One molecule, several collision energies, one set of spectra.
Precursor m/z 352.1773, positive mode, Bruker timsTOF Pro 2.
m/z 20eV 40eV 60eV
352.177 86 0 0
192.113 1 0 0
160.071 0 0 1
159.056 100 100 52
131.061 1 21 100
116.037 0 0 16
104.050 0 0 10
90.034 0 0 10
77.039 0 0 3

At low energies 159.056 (C9H7N2O+) dominates the spectrum; 131.061 (C8H7N2+) does so at high energies.
Q: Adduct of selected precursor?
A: [M+H]+
Q: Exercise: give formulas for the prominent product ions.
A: 159.056 C9H7N2O+, 131.061 C8H7N2+, 116.037 C7H4N2+, 104.050 C7H6N+, 90.034 C6H4N+
Q: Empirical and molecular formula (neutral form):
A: C19H21N5O2
Q: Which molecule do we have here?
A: 5-[4-(4-methoxypyridin-2-yl)piperazine-1-carbonyl]-1-methyl-1H-1,3-benzodiazole
Q: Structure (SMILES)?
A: COc1ccnc(N2CCN(C(=O)c3ccc4c(c3)ncn4C)CC2)c1
